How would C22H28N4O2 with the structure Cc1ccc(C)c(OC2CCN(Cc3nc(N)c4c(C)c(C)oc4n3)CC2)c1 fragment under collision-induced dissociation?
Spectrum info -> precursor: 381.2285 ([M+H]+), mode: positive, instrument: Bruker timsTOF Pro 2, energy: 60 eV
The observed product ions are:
92.0496 : 5 = C6H6N+; 107.0603 : 10; 117.0450 : 5 = C7H5N2+; 135.0558 : 29; 137.0714 : 15; 147.0556 : 7 = C8H7N2O+; 149.0713 : 42 = C8H9N2O+; 176.0824 : 100 = C9H10N3O+; 190.0976 : 9 = C10H12N3O+; 203.0943 : 5 = C10H11N4O+; 217.1084 : 4 = C11H13N4O+
CCS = 204.9
